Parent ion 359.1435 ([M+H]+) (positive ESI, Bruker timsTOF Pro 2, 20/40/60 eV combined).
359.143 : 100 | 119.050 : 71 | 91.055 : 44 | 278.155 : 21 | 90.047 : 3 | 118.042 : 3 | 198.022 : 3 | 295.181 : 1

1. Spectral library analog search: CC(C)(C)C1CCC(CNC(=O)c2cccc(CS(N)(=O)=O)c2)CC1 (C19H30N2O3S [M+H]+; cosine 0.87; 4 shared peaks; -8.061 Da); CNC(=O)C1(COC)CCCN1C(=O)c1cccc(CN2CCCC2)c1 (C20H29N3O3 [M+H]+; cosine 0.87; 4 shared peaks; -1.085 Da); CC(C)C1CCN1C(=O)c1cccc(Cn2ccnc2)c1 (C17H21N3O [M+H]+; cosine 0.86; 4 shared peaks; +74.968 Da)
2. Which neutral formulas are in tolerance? C19H22N2O3S (+3.1 ppm), C15H26F3O2PS (+5.3 ppm), C20H23O4P (+7.9 ppm), C11H20F6N2O4 (+9.8 ppm); 89 CHNOPSFCl formulas within 10 ppm
3. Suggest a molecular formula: C19H22N2O3S
4. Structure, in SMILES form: NS(=O)(=O)Cc1cccc(C(=O)N2CCC(c3ccccc3)CC2)c1
